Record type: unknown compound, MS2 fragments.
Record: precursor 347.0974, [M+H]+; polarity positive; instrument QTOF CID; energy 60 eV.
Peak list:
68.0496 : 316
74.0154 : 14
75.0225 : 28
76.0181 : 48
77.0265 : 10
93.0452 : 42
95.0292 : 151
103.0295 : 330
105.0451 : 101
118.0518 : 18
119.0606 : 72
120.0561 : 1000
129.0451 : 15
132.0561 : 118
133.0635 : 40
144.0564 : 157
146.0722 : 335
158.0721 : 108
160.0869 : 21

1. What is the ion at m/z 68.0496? C4H6N+
2. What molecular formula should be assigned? C16H15FN4O2S
3. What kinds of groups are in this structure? aniline nitrogen; nitrile; sulfonamide; benzene ring; pyridine; piperazine; aryl fluoride
4. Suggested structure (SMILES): N#Cc1ccnc(N2CCN(S(=O)(=O)c3ccc(F)cc3)CC2)c1
